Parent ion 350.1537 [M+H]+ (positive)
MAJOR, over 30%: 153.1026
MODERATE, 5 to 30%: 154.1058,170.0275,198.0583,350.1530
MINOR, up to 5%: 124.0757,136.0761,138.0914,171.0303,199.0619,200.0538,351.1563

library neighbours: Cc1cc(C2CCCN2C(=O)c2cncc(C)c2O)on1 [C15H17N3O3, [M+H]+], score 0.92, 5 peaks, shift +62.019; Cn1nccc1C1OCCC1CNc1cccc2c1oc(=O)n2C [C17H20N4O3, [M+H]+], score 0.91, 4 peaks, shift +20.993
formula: C17H23N3O3S
fragments: 198.0583 C9H12NO2S+, 170.0275 C7H8NO2S+, 153.1026 C8H13N2O+
smiles: CCC(NCc1noc2c1CCCC2)c1cccc(S(N)(=O)=O)c1
instrument: Bruker timsTOF Pro 2
collision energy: 20 eV
ccs: 185.5
